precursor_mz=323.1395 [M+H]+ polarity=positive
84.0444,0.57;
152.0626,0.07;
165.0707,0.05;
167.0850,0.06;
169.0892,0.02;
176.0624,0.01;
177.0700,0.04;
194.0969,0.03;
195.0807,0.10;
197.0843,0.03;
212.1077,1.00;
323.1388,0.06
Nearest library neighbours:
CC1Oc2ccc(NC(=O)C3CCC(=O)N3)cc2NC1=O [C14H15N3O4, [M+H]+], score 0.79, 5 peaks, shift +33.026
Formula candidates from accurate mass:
C19H18N2O3 (+1.5 ppm), C9H19FN8O2S (-4.2 ppm), C16H22N2O3S (-9.0 ppm); 48 CHNOPSFCl formulas within 10 ppm
Determine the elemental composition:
C19H18N2O3
Which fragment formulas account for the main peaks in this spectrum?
212.1077 C14H14NO+, 197.0843 C13H11NO+, 195.0807 C14H11O+, 177.0700 C14H9+, 167.0850 C13H11+, 165.0707 C13H9+, 152.0626 C12H8+, 84.0444 C4H6NO+
What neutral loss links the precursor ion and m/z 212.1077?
C5H5NO2
Suggested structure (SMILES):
O=C1CCC(C(=O)Nc2cccc(-c3ccc4c(c3)CCO4)c2)N1
Instrument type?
Bruker timsTOF Pro 2
CE:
stepped 20/40/60 eV
Collision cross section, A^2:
189.8
